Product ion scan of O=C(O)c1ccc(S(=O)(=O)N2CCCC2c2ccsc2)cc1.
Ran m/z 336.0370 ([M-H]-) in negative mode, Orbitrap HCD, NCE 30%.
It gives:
S (above 30% of base peak): 123.0271	141.0013	292.0472
M (5-30%): 139.9935	156.0121	216.0155	336.0373
W (below 5%): 63.9621	64.9698
